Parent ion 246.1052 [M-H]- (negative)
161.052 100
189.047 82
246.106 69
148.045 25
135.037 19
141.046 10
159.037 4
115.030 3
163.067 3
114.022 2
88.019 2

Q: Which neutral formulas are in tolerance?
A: C15H18ClN (-1.2 ppm), C13H14FN3O (+1.6 ppm), C16H13N3 (+6.2 ppm), C8H14F5N3 (+6.8 ppm), C7H16F3N3O3 (-7.7 ppm); 12 CHNOPSFCl formulas within 10 ppm
Q: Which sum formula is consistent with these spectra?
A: C13H14FN3O
Q: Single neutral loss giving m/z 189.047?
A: C3H7N
Q: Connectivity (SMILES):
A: O=C(CCc1nc2c(F)cccc2[nH]1)NC1CC1
Q: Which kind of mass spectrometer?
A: Bruker timsTOF Pro 2
Q: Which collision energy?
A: 20/40/60 eV combined
Q: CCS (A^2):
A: 154.5
